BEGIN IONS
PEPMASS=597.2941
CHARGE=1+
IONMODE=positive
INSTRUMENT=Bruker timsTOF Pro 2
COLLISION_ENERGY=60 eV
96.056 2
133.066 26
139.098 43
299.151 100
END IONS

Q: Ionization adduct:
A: [2M+H]+
Q: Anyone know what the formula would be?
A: C16H18N4O2
Q: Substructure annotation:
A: amide; benzene ring
Q: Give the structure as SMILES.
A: Cc1nnc2n1CCN(C(=O)Cc1ccc3c(c1)CCO3)C2
